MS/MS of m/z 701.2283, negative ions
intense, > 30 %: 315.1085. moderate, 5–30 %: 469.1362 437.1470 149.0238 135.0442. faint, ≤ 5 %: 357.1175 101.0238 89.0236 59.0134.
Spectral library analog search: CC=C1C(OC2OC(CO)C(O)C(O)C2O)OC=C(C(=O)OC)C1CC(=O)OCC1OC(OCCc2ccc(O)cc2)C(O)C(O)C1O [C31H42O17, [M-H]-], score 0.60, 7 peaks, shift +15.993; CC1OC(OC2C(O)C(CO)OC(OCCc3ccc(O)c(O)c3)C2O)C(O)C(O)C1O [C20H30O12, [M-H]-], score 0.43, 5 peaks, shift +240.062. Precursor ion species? [M-H]-. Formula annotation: C31H42O18. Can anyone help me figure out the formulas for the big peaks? 315.1085 C14H19O8-, 149.0238 C8H5O3-, 135.0442 C8H7O2-, 101.0238 C4H5O3-, 89.0236 C3H5O3-. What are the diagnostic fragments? 59.0134 = acetate or sugar cross-ring ion. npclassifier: Terpenoids > Monoterpenoids > Secoiridoid monoterpenoids. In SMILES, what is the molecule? CC=C1C(OC2OC(CO)C(O)C(O)C2O)OC=C(C(=O)OC)C1CC(=O)OCC1OC(OCCc2ccc(O)c(O)c2)C(O)C(O)C1O. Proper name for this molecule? Neonuezhenide. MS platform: Orbitrap ID-X. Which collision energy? NCE 30%.
